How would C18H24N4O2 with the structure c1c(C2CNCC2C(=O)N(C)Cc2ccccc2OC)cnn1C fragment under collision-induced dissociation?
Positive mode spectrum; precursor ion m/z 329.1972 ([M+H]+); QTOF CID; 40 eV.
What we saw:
91.0550 : 100, 93.0707 : 16
95.0612 : 7, 109.0767 : 3
121.0654 : 79, 124.0877 : 6
136.0876 : 6, 148.0877 : 2
